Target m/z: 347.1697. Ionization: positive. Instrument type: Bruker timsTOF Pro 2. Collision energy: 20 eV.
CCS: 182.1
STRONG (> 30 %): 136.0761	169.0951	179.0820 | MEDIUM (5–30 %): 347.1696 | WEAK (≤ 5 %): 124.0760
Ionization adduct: [M+H]+. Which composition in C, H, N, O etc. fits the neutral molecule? C15H21F3N4O2. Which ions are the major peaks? 179.0820 C9H11N2O2+, 169.0951 C6H12F3N2+, 136.0761 C8H10NO+. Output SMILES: Cc1cc(C)c(CNC(=O)N2CCN(CC(F)(F)F)CC2)c(=O)[nH]1.
